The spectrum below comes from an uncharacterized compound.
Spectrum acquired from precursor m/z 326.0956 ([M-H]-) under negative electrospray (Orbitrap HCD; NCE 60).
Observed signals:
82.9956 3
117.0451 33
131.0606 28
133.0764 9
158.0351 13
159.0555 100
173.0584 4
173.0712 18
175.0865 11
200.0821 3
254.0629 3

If [M-H]- is correct, the neutral compound is 326.0956 + 1.0073 = 327.1029 Da.
31 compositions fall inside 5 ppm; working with C17H17N3O2S (-3.9 ppm; RDBE 11).
Candidate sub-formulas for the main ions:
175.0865 C10H11N2O-, loss of C7H5NOS
173.0712 C10H9N2O-, loss of C7H7NOS
159.0555 C9H7N2O-, loss of C8H9NOS
131.0606 C8H7N2-, loss of C9H9NO2S
117.0451 C7H5N2-, loss of C10H11NO2S
We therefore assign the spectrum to C1(c2cccs2)CC(c2ccc(NC(C)=O)cc2)=NN1C(C)=O, a compound of formula C17H17N3O2S.
A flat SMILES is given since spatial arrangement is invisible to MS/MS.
